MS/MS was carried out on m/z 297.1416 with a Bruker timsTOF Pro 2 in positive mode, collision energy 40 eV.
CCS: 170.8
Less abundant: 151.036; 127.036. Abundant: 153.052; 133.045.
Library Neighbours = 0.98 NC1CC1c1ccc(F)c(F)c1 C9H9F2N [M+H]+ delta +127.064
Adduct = [M+H]+
Formula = C15H18F2N2O2
Rdbe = 7
Smiles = NC(=O)C1(O)CCCN(CC=Cc2ccc(F)cc2F)C1
